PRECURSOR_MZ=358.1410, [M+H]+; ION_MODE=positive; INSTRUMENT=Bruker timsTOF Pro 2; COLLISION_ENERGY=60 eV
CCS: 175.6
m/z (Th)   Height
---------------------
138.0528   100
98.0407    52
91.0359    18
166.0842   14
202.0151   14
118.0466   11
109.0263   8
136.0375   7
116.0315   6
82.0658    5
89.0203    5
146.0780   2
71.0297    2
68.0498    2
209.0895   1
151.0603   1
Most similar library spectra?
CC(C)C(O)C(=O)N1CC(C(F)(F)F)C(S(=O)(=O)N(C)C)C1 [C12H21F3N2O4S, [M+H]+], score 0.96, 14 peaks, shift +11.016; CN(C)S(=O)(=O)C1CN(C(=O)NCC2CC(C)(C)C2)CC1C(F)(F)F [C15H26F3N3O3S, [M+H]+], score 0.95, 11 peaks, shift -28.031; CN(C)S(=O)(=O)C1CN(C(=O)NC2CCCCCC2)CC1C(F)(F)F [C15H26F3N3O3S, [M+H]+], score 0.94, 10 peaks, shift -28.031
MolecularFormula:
C13H22F3N3O3S
PRECURSOR_FORMULA:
C13H23F3N3O3S+
What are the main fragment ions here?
202.0151 C5H7F3NO2S+, 138.0528 C5H7F3N+, 118.0466 C5H6F2N+, 109.0263 C4H4F3+, 91.0359 C4H5F2+
Translate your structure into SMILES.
CCC=CCNC(=O)N1CC(C(F)(F)F)C(S(=O)(=O)N(C)C)C1
